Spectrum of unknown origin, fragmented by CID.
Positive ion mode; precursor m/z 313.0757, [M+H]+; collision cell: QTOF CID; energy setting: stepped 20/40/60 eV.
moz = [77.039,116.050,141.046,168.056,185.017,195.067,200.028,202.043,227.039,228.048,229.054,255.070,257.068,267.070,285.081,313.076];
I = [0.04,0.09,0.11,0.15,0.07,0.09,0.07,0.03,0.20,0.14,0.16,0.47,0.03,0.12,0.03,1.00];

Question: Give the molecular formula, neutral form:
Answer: C15H12N4O2S
Question: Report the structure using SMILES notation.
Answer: O=C1OCCC1Sc1ncnc2c1cnn2-c1ccccc1
